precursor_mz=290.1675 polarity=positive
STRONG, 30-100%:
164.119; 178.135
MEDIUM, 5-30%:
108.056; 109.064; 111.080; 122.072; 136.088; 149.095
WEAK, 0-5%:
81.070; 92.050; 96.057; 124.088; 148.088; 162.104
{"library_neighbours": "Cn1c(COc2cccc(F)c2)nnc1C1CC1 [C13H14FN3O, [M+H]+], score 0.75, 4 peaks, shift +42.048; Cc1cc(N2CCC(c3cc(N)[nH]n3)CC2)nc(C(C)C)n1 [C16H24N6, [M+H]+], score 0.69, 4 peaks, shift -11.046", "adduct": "[M+H]+", "candidate_formulas": "C13H21F2N3O2 (+0.1 ppm), C14H25FNO2P (-1.6 ppm), C16H20FN3O (+4.1 ppm), C19H19N3 (+8.0 ppm); 13 CHNOPSFCl formulas within 10 ppm", "formula": "C16H20FN3O", "precursor_ion": "C16H21FN3O+", "groups": "benzene ring; aryl fluoride", "smiles": "CC(Oc1ccc(F)cc1)c1nnc2n1CC(C)(C)CC2", "instrument": "Bruker timsTOF Pro 2", "collision_energy": "60 eV"}
